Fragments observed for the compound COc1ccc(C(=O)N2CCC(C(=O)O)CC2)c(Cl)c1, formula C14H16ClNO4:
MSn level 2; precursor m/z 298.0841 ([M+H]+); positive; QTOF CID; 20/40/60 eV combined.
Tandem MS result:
# BIG PEAKS (> 30 %)
169.0058 [C8H6ClO2+]
# MID-SIZE PEAKS (5–30 %)
298.0845 [C14H17ClNO4+]; 125.9871 [C6H3ClO+]; 110.9997 [C6H4Cl+]; 77.0386 [C6H5+]
# SMALL PEAKS (≤ 5 %)
141.0104 [C7H6ClO+]
